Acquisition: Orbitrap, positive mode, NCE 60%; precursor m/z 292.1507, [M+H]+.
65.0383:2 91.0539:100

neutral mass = 291.1435
formula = C17H19F2NO
precursor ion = C17H20F2NO+
diagnostic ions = 91.0539 = benzyl/tropylium
smiles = OCC(F)(F)CN(Cc1ccccc1)Cc1ccccc1
